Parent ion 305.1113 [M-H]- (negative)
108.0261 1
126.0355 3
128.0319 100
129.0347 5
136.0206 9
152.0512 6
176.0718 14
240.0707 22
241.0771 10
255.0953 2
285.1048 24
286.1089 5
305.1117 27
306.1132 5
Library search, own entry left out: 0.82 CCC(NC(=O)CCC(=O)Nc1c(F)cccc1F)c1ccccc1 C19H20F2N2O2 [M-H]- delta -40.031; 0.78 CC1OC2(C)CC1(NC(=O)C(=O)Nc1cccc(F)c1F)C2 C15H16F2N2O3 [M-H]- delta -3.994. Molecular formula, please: C16H16F2N2O2. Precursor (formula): C16H15F2N2O2-. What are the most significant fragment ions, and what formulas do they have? 285.1048 C16H14FN2O2-, 240.0707 C14H9FN2O-, 128.0319 C6H4F2N-. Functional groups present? amide, alcohol, aniline nitrogen, benzene ring, aryl fluoride. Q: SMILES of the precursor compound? O=C(CN(CCO)c1ccccc1)Nc1ccc(F)cc1F. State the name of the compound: N-(2,4-difluorophenyl)-2-[(2-hydroxyethyl)(phenyl)amino]acetamide. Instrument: Bruker timsTOF Pro 2. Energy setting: 20 eV. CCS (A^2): 169.1.
